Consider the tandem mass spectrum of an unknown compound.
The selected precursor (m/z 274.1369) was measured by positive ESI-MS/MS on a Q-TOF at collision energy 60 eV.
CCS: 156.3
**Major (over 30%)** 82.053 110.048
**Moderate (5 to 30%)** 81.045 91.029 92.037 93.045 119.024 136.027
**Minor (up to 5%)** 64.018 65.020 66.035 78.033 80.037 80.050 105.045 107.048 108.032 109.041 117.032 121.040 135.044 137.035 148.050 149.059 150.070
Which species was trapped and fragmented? [M+H]+
Q: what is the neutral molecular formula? C12H17F2N3O2
Compound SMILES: CC(C)N(C)C(=O)Nc1cccnc1OCC(F)F
